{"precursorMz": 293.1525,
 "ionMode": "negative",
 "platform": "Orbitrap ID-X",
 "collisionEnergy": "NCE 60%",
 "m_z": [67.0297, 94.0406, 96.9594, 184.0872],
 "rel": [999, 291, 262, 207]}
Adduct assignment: [M-H]-. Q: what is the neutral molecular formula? C16H18N6. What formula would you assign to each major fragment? 184.0872 C11H10N3-; 94.0406 C4H4N3-. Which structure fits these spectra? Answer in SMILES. n1ccc(N)nc1CNc1ncnc2ccc(C(C)C)cc12.
